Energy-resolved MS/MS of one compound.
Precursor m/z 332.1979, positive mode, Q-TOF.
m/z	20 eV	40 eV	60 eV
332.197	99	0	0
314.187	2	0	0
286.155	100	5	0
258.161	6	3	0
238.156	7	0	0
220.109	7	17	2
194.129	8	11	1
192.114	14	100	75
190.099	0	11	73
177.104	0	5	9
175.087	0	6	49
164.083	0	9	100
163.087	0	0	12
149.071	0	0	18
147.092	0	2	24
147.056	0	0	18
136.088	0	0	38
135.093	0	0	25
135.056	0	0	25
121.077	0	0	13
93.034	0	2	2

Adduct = [M+H]+
Fragments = 286.155 C16H20N3O2+, 220.109 C11H14N3O2+, 194.129 C10H16N3O+, 192.114 C10H14N3O+, 190.099 C10H12N3O+, 175.087 C10H11N2O+, 163.087 C9H11N2O+, 149.071 C8H9N2O+
Formula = C18H25N3O3
Smiles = CCOC(=O)c1[nH]c(C2CCN(C(=O)C3CC=CC3)CC2)nc1C
Name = ethyl 2-[1-(cyclopent-3-ene-1-carbonyl)piperidin-4-yl]-4-methyl-1H-imidazole-5-carboxylate
